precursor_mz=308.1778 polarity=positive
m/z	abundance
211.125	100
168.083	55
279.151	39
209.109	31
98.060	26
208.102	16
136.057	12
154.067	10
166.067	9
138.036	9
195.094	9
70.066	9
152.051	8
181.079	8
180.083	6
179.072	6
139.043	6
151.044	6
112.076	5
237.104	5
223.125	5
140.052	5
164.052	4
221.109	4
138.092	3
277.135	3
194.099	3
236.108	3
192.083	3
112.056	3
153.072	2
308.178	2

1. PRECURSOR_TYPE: [M+H]+
2. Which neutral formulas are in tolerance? C17H26NO2P (+1.3 ppm), C16H22FN3O2 (+3.0 ppm), C16H25N3OS (-4.3 ppm), C9H19F2N9O (+8.0 ppm), C13H23F6N (-9.6 ppm); 17 CHNOPSFCl formulas within 10 ppm
3. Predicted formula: C16H22FN3O2
4. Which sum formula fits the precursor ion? C16H23FN3O2+
5. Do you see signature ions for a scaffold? 70.066 = pyrrolinium (proline/pyrrolidine immonium)
6. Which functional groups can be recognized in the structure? amide; methoxy; secondary amine; aniline nitrogen; benzene ring; piperazine; pyrrolidine
7. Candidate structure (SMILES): COc1cc(F)ccc1N1CCN(C(=O)C2CCNC2)CC1
8. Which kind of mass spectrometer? Bruker timsTOF Pro 2
9. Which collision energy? 40 eV
10. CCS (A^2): 180.5
